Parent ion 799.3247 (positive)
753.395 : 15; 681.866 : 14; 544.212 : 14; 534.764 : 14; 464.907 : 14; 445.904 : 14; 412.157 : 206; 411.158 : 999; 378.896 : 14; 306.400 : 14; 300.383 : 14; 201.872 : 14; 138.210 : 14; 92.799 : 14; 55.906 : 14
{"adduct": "[2M+Na]+", "neutral_mass": "388.1666", "formula": "C20H25ClN4O2", "instrument": "Bruker timsTOF Pro 2", "collision_energy": "60 eV", "ccs": "267.3"}
